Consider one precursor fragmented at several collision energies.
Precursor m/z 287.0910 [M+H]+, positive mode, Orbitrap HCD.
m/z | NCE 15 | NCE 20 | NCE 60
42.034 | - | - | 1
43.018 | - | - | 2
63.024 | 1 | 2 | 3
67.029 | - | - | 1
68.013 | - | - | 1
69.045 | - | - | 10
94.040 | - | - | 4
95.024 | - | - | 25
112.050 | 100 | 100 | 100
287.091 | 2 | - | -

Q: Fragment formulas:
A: 112.050 C4H6N3O+, 95.024 C4H3N2O+, 69.045 C3H5N2+
Q: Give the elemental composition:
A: C9H11FN6O4
Q: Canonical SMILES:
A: [N-]=[N+]=NC1(CO)OC(n2ccc(N)nc2=O)C(F)C1O
Q: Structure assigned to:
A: Azvudine
